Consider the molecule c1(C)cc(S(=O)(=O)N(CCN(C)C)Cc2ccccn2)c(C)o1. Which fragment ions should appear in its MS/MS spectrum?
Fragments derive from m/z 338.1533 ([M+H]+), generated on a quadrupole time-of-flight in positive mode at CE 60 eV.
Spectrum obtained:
abundant [>30%]: 133.0770 [C8H9N2+] 92.0503 [C6H6N+] 72.0812 [C4H10N+] 106.0658 [C7H8N+]
less abundant [5-30%]: 119.0613 [C7H7N2+] 121.0769 [C7H9N2+] 79.0419 [C5H5N+] 78.0341 [C5H4N+] 65.0392 [C5H5+] 70.0655 [C4H8N+]
low abundance [<5%]: 118.0539 [C7H6N2+] 135.0896
Ion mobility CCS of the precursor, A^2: 174.7
